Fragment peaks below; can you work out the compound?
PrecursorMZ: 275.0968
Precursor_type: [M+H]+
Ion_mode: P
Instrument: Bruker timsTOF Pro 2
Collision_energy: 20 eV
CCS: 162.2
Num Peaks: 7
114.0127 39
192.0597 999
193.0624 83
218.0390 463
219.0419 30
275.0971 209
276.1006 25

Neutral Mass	274.0888
Formula	C13H14N4OS
Rdbe	9
Groups	urea, benzene ring
Smiles	O=C(Nc1nnc(Cc2ccccc2)s1)NC1CC1
